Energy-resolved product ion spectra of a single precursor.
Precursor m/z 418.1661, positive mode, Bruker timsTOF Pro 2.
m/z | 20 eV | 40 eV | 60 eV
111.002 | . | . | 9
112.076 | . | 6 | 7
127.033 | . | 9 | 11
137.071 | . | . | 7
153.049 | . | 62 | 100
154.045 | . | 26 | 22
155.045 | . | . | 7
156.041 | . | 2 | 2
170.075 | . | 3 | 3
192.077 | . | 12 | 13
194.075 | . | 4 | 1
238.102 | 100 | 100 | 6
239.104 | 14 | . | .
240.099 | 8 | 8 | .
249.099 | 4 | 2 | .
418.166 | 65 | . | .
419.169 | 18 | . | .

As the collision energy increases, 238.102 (C11H16N3OS+) gives way to 153.049 (C7H9N2S+) as the dominant ion.
PRECURSOR_TYPE: [M+H]+. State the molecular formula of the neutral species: C18H23N7O3S. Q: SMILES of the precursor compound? Cn1c(=O)c2c(ncn2CCCC(=O)N2CCN(c3nccs3)CC2)n(C)c1=O.
